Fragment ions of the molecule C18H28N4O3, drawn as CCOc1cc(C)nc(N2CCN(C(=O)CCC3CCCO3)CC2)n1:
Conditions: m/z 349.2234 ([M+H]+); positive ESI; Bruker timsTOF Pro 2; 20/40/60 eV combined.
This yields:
79.0543 ... 0.07 (C6H7+),
81.0698 ... 0.14 (C6H9+),
85.0284 ... 0.20 (C4H5O2+),
109.0650 ... 0.04 (C7H9O+),
127.0757 ... 0.29 (C7H11O2+),
152.0825 ... 0.36 (C7H10N3O+),
170.1176 ... 0.03 (C9H16NO2+),
178.0978 ... 0.07 (C9H12N3O+),
180.1138 ... 0.12 (C9H14N3O+),
195.1243 ... 0.05 (C9H15N4O+),
223.1558 ... 0.34 (C11H19N4O+),
349.2238 ... 1.00 (C18H29N4O3+)
CCS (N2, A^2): 182.8
